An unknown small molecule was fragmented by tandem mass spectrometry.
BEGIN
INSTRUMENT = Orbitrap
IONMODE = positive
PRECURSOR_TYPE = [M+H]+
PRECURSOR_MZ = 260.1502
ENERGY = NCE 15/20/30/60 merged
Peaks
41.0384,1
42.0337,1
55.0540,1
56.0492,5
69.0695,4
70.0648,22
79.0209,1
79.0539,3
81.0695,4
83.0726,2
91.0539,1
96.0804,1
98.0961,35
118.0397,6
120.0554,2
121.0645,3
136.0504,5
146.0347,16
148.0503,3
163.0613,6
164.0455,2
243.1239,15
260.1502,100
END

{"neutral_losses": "H3N (ammonia) to 243.1239", "formula": "C13H17N5O", "groups": "amide; secondary amine; piperidine; imidazole; pyrimidine", "name": "rac-N-[(2R,3R)-2-methylpiperidin-3-yl]imidazo[1,2-a]pyrimidine-6-carboxamide", "smiles": "CC1NCCCC1NC(=O)c1cnc2nccn2c1"}
